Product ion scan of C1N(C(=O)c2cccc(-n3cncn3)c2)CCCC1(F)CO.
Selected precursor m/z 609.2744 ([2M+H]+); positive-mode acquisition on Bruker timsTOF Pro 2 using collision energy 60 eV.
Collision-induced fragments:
```text
172.051   100
255.125   24
258.123   6
285.135   76 "C15H17N4O2+"
305.141   92 "C15H18FN4O2+"
```
CCS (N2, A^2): 244.6
